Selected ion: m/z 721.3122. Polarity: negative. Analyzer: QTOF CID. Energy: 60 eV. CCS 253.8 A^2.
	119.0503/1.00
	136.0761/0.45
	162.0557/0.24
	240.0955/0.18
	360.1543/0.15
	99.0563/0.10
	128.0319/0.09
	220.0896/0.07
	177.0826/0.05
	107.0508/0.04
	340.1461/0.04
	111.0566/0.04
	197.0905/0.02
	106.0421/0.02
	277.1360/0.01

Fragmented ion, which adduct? [2M-H]-. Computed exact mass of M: 361.1602. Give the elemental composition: C19H21F2N3O2. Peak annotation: 240.0955 C11H12F2N3O-; 220.0896 C11H11FN3O-; 177.0826 C10H10FN2-; 162.0557 C9H8NO2-; 136.0761 C8H10NO-; 128.0319 C6H4F2N-; 119.0503 C8H7O-; 99.0563 C4H7N2O-. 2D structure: O=C(NCCc1cccc(O)c1)NC1CCN(c2c(F)cccc2F)C1.
